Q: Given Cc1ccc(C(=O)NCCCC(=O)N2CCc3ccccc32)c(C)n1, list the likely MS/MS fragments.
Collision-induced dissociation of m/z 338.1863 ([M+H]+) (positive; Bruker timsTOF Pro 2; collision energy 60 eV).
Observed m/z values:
77.0388 (346), 79.0545 (357), 106.0655 (999), 118.0651 (48), 120.0811 (51), 128.0499 (178), 134.0609 (130), 146.0604 (63), 188.1070 (32)
Ion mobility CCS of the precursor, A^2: 181.3
